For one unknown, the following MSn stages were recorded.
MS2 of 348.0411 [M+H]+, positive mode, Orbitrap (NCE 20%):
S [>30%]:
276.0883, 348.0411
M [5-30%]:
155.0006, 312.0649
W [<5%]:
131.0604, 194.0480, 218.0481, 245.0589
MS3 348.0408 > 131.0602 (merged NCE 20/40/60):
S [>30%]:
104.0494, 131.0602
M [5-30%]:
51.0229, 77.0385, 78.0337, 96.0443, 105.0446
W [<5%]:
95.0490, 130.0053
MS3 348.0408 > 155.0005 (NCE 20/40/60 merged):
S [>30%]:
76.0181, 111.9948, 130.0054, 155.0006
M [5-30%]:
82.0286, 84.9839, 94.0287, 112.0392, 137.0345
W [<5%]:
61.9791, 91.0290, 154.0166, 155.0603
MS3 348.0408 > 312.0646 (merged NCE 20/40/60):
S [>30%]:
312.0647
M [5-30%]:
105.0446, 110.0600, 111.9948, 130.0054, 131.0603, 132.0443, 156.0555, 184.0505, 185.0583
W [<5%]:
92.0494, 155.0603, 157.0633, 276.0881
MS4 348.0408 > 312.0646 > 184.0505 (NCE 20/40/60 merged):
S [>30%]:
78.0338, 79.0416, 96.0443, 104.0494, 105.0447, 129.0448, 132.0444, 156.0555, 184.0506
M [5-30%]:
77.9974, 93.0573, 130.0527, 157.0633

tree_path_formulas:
C15H12Cl2N5O+ -(ClH)-> C15H11ClN5O+ -(C5H5ClN2)-> C10H6N3O+
- Determine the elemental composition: C15H11Cl2N5O
- Best-matching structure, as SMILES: O=c1c(Cl)c(NCc2ccccn2)cnn1-c1cccc(Cl)n1
